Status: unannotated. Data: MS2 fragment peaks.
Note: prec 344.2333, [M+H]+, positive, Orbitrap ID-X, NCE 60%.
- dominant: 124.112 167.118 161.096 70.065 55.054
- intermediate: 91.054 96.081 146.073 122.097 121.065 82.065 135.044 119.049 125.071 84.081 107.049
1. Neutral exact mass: 343.2260
2. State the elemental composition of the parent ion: C20H30N3O2+
3. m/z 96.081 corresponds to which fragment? C6H10N+
4. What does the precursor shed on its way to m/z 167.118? C11H15NO
5. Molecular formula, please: C20H29N3O2
6. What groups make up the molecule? methoxy, tertiary amine, urea, benzene ring, piperidine, pyrrolidine
7. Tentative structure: COc1ccc(C2CCN(C(=O)NC3CCN(C4CC4)CC3)C2)cc1
